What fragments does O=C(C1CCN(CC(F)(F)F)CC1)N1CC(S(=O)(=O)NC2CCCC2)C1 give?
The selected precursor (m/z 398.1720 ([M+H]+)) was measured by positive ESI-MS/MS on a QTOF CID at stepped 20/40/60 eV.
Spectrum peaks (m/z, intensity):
strong (>30%): 166.084 [C7H11F3N+] 194.079 [C8H11F3NO+] 398.173 [C16H27F3N3O3S+]
medium (5-30%): 110.022 [C3H3F3N+] 138.053 [C5H7F3N+] 176.069 [C8H9F3N+]
weak (<5%): 106.066 [C7H8N+] 112.037 [C3H5F3N+] 164.069 [C7H9F3N+]
